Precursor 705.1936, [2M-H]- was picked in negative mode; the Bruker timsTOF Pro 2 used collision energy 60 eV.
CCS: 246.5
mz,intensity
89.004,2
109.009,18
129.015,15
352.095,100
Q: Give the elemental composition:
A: C16H17F2N3O2S
Q: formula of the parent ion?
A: C32H33F4N6O4S2-
Q: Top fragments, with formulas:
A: 109.009 C6H2FO-
Q: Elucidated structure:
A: O=C(NCCc1csc(N2CCCC2)n1)c1c(F)ccc(O)c1F
